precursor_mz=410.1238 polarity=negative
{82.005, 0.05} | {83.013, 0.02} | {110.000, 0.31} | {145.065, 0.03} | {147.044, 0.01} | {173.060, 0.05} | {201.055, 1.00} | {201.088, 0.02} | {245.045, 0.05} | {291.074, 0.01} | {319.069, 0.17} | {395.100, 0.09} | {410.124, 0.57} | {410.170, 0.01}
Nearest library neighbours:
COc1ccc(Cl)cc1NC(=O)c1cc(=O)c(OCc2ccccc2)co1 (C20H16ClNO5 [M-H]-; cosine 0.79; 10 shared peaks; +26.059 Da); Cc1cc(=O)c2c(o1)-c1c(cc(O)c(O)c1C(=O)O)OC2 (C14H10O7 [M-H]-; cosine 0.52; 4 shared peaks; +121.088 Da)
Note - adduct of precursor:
[M-H]-
Formula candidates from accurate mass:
C22H21NO7 (-1.8 ppm), C14H29Cl2F2N3O2S (-3.6 ppm), C17H23FN5O2PS (+4.1 ppm); 84 CHNOPSFCl formulas within 5 ppm
What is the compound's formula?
C22H21NO7
Can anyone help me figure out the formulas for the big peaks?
395.100 C21H17NO7-, 319.069 C15H13NO7-, 201.055 C12H9O3-, 110.000 C5H2O3-, 82.005 C4H2O2-
What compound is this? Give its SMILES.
COc1cc(NC(=O)c2cc(=O)c(OCc3ccccc3)co2)cc(OC)c1OC
Instrument:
Orbitrap ID-X
CE:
20% (normalized)
